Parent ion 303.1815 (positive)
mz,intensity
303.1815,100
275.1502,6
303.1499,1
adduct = [M+H]+
formula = C16H22N4O2
neutral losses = C2H4 (ethylene) to 275.1502
name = 4-(6-cyclobutylpyrimidin-4-yl)-N-cyclopropylmorpholine-2-carboxamide
smiles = O=C(NC1CC1)C1CN(c2cc(C3CCC3)ncn2)CCO1
instrument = Orbitrap ID-X
collision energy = NCE 20%
